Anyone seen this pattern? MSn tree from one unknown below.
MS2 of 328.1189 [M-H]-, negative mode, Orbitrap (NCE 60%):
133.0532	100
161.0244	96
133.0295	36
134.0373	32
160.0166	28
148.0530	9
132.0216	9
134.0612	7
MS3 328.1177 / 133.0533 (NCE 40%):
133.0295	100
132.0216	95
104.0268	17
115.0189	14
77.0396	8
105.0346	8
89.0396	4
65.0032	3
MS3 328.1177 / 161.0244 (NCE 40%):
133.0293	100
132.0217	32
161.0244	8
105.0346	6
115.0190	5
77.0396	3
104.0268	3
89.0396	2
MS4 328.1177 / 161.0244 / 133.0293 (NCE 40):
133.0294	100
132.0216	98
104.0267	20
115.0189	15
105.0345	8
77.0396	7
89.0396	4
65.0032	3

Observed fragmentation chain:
C18H18NO5-, minus C10H11O4 gives C8H7NO-
C18H18NO5-, minus C9H13NO2 gives C9H5O3-, minus CO gives C8H5O2-
Identify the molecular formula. C18H19NO5
Inferred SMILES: COc1cc(C=CC(=O)NCC(O)c2ccc(O)cc2)ccc1O
Identify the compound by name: N-trans-Feruloyloctopamine
